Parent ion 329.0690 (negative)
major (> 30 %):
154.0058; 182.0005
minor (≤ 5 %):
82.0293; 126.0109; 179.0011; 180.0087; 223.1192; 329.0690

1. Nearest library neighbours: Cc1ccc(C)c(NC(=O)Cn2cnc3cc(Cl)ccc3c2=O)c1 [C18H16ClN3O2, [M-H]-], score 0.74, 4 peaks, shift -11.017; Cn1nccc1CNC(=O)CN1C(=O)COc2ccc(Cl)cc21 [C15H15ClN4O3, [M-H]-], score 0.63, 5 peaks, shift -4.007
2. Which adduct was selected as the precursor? [M-H]-
3. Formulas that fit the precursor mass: C11H16F2O9 (+0.1 ppm), C11H16ClN6O2P (+0.6 ppm), C14H19Cl2F3O (-0.7 ppm), C17H15ClN2O3 (-2.6 ppm), C11H20Cl2N2O5 (+4.1 ppm); 44 CHNOPSFCl formulas within 5 ppm
4. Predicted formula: C17H15ClN2O3
5. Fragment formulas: 179.0011 C8H4ClN2O-; 154.0058 C7H5ClNO-
6. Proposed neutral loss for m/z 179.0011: C9H10O2
7. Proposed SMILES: CC(NC(=O)Cn1c(=O)oc2ccc(Cl)cc21)c1ccccc1
8. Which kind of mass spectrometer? Orbitrap ID-X
9. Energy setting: NCE 30%
